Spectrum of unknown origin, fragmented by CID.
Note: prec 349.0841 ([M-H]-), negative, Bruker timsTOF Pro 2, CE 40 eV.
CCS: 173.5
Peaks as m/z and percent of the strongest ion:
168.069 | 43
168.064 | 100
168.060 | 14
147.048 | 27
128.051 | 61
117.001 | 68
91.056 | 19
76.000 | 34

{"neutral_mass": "350.0912", "precursor_ion": "C14H16F3N2O3S-", "formula": "C14H17F3N2O3S", "rdbe": "6", "smiles": "O=C(NC1CCS(=O)(=O)C1)NC(Cc1ccccc1)C(F)(F)F"}
